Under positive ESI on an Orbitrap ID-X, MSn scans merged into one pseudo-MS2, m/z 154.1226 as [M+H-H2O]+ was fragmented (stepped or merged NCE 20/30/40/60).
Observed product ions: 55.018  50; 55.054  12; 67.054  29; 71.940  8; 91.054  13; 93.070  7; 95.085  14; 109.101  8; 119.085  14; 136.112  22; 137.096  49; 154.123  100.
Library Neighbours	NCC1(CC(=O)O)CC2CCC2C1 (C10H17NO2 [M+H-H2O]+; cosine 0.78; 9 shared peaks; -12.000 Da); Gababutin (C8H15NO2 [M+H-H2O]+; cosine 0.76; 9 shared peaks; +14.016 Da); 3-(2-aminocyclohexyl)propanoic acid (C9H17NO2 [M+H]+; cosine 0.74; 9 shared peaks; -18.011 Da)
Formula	C9H17NO2
Class	Carboxylic acids and derivatives / Amino acids, peptides, and analogues
Smiles	NCC1(CC(=O)O)CCCCC1
Name	gabapentin
